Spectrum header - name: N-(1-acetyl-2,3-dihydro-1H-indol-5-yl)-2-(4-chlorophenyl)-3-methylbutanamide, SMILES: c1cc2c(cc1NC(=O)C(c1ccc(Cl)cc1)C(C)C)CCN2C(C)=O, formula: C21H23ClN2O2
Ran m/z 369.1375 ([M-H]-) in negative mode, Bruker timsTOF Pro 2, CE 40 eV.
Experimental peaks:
abundant, 30-100%: [167.060,167.065 [C10H12Cl-]]
less abundant, 5-30%: [151.034 [C9H8Cl-]]
